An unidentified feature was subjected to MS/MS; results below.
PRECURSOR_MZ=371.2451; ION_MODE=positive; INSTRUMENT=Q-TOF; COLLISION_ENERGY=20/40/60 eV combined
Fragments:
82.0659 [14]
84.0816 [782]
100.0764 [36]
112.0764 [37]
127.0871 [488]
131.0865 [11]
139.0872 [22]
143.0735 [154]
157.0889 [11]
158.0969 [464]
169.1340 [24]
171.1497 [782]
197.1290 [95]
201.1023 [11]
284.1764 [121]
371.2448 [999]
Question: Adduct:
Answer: [M+H]+
Question: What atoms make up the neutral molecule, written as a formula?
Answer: C21H30N4O2
Question: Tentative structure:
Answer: Cc1cccc2[nH]cc(CCNC(=O)N3CCCC3CN3CCOCC3)c12
